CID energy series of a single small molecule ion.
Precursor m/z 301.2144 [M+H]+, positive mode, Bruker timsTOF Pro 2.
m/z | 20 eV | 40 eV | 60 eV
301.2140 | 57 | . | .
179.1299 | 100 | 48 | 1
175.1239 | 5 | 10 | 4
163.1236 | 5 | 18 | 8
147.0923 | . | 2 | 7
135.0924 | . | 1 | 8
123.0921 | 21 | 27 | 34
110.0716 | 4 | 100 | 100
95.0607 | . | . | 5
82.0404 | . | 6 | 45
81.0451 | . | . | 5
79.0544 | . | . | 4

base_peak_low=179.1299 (C9H15N4+); base_peak_high=110.0716 (C5H8N3+)
Q: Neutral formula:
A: C16H24N6
Q: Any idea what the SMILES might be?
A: CCn1cc(CN2CCCC2c2nc3c([nH]2)CCCC3)nn1
